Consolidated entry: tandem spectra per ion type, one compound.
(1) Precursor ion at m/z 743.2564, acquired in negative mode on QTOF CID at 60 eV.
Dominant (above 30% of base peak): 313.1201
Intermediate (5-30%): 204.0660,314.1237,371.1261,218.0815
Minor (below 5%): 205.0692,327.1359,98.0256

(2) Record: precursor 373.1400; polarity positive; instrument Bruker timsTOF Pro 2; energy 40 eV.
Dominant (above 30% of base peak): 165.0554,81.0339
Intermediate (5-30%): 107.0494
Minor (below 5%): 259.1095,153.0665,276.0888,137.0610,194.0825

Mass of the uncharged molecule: 372.1318 from 743.2564 as [2M-H]-; 372.1327 from 373.1400 as [M+H]+.
Formula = C19H20N2O6
Fragments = from the [M+H]+ precursor, 259.1095 C14H15N2O3+; 165.0554 C9H9O3+; 107.0494 C7H7O+; 81.0339 C5H5O+
Smiles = O=C(O)COc1cccc(CNC(=O)C2CC(=O)N(Cc3ccco3)C2)c1
